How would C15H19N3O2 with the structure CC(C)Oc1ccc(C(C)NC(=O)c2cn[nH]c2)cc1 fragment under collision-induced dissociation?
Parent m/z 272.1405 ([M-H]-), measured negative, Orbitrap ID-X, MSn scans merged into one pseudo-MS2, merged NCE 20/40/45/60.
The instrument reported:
65.040 33
66.022 22
67.030 196
90.035 27
93.035 381
118.030 200
120.045 999
134.061 25
214.062 100
272.140 529
